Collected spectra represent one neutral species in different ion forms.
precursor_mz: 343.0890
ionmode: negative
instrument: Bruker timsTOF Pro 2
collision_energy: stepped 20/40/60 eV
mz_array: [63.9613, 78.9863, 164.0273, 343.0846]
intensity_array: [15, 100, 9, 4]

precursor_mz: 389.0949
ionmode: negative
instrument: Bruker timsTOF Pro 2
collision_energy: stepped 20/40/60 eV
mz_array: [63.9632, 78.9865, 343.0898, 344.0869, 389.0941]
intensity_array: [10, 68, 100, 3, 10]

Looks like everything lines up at 344.0963 from 343.0890 as [M-H]-, 344.0967 from 389.0949 as [M+HCOO]- neutral.
Q: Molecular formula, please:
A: C15H21ClN2O3S
Q: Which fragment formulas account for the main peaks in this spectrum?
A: from the [M-H]- precursor, 164.0273 C9H7ClN-, 78.9863 CH3O2S-, 63.9613 O2S-
Q: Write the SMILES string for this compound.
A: CC(CCS(C)(=O)=O)NC(=O)NC1CCc2c(Cl)cccc21
